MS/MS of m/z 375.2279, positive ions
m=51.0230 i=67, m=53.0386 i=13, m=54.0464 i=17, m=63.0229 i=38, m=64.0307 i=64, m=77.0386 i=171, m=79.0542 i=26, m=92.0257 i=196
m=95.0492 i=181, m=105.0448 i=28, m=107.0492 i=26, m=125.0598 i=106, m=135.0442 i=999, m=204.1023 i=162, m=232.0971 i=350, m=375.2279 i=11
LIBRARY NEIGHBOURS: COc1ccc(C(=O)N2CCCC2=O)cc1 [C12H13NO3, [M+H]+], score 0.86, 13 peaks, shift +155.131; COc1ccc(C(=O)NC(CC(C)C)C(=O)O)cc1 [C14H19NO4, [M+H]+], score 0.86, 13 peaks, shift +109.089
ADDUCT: [M+H]+
FORMULA: C21H30N2O4
FRAGMENTS: 232.0971 C13H14NO3+; 135.0442 C8H7O2+; 95.0492 C6H7O+; 92.0257 C6H4O+; 77.0386 C6H5+
DIAGNOSTIC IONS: 135.0442 = methylenedioxybenzyl or methoxybenzoyl, 77.0386 = phenyl
GROUPS: amide; methoxy; benzene ring; pyrrolidine
SMILES: COc1ccc(C(=O)N2CCCC2C(=O)NCC2CCOC2C(C)C)cc1
INSTRUMENT: Orbitrap ID-X, MSn scans merged into one pseudo-MS2
COLLISION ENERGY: NCE 15/20/30/40/60 merged
